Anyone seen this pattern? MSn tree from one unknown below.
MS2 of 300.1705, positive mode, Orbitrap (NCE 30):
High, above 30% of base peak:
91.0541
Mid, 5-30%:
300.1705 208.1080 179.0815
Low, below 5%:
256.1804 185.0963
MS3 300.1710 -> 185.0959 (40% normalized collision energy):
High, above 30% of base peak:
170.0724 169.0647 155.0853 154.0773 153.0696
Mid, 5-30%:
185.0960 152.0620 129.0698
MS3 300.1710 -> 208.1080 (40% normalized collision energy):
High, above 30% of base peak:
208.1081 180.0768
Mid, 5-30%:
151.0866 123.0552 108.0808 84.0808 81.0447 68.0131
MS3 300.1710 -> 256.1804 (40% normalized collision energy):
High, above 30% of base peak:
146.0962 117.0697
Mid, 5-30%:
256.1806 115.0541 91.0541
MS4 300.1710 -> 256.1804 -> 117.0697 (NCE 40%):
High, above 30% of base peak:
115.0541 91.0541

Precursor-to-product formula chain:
C17H22N3O2+ -(C7H8)-> C10H14N3O2+
C17H22N3O2+ -(CO2)-> C16H22N3+
{"adduct": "[M+H]+", "formula": "C17H21N3O2", "smiles": "Cn1c(=O)cc(N2CCCCC2)n(Cc2ccccc2)c1=O"}
